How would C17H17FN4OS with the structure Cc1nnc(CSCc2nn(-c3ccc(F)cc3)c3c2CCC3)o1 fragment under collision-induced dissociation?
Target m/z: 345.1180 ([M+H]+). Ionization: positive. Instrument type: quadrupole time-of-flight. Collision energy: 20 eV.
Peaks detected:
[215.0988,1.00][C13H12FN2+]  [247.0707,0.19][C13H12FN2S+]  [345.1187,0.43][C17H18FN4OS+]
CCS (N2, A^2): 178.5
